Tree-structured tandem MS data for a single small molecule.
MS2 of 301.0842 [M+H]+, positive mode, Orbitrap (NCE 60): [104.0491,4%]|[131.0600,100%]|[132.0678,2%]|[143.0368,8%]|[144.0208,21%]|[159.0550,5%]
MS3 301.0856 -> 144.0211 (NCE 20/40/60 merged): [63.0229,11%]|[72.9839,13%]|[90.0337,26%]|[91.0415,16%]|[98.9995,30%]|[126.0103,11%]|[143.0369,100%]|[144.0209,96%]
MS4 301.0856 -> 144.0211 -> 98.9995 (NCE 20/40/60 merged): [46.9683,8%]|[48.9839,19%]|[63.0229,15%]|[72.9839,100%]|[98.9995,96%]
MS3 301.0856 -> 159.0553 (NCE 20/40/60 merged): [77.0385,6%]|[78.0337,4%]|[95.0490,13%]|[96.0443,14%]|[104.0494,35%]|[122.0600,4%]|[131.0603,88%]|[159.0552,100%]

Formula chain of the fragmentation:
C15H14ClN4O+ -(C6H7ClN2)-> C9H7N2O+
1. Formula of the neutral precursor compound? C15H13ClN4O
2. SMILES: O=C(Cc1c[nH]c2ncccc12)NCc1cc(Cl)ccn1
